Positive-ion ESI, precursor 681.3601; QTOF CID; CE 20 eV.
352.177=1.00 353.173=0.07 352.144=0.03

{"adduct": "[2M+Na]+", "neutral_mass": "329.1852", "formula": "C17H23N5O2", "precursor_ion": "C34H46N10NaO4+"}
